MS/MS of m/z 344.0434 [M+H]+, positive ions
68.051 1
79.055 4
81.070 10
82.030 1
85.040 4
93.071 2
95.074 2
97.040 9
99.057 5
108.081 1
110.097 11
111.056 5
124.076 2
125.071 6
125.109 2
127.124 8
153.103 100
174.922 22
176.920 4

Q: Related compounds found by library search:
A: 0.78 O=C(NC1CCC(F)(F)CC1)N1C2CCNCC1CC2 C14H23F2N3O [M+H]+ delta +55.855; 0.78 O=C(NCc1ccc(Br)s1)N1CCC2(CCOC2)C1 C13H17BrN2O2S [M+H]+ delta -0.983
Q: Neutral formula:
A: C13H18BrN3OS
Q: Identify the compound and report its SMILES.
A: O=C(NCc1ccsc1Br)N1CCC2CCC(C1)N2
Q: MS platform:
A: Bruker timsTOF Pro 2
Q: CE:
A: 40 eV
Q: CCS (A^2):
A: 167.2
